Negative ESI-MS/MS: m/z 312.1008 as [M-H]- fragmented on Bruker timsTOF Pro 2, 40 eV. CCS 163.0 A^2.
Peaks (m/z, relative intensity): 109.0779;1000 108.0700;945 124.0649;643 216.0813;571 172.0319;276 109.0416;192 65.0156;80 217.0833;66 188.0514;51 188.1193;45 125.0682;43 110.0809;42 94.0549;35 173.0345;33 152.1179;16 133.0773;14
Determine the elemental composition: C11H18F3N3O2S
Give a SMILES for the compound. CCN(CCC(F)(F)F)S(=O)(=O)c1c[nH]c(C(C)C)n1
Q: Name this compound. N-ethyl-2-(propan-2-yl)-N-(3,3,3-trifluoropropyl)-1H-imidazole-4-sulfonamide
